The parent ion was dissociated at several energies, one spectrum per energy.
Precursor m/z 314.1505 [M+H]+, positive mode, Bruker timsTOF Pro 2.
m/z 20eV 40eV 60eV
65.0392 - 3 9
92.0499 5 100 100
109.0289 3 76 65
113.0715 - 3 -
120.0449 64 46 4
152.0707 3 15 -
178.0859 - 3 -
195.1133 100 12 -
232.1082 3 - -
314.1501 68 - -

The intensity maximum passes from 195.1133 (C10H15N2O2+) at low energy to 92.0499 (C6H6N+) at high energy.
- Major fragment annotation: 195.1133 C10H15N2O2+, 152.0707 C8H10NO2+, 120.0449 C7H6NO+, 109.0289 C6H5O2+, 92.0499 C6H6N+
- Chemical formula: C17H19N3O3
- Deduced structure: c1ccc(CC(=O)N2CCN(C(=O)c3ccc(C)o3)CC2)nc1
- Title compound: 1-[4-(5-methylfuran-2-carbonyl)piperazin-1-yl]-2-(pyridin-2-yl)ethan-1-one
